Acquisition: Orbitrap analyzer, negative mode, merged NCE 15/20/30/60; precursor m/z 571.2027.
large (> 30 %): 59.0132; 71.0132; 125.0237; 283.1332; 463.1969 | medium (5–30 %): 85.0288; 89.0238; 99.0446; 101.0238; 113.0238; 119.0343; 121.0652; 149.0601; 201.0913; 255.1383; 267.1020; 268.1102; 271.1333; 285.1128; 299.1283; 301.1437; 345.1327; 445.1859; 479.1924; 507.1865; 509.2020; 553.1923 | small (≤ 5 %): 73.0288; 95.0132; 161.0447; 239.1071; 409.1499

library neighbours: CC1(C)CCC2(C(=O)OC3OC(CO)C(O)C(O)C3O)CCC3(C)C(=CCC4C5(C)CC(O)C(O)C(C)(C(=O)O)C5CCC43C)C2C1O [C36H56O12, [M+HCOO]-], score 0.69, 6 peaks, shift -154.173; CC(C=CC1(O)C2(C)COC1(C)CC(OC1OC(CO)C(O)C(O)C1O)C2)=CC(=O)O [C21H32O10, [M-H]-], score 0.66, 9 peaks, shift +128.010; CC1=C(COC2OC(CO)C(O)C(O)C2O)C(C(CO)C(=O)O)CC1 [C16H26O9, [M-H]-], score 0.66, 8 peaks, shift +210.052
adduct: [M-H]-
formula: C26H36O14
fragments: 463.1969 C24H31O9-; 283.1332 C18H19O3-; 125.0237 C6H5O3-; 71.0132 C3H3O2-; 59.0132 C2H3O2-
diagnostic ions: 113.0238 = hexuronic-acid or hexose ring fragment; 59.0132 = acetate or sugar cross-ring ion
class: Lipids and lipid-like molecules > Prenol lipids
np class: Terpenoids; Triterpenoids
groups: lactone; alcohol; glycoside
smiles: C=C1C(O)C2(O)OCC34C(CC5C(C)=CC(OC6OC(CO)C(O)C(O)C6O)C(O)C5(C)C23)OC(=O)C(O)C14O
name: Eurycomanol 2-O-
main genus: Eurycoma
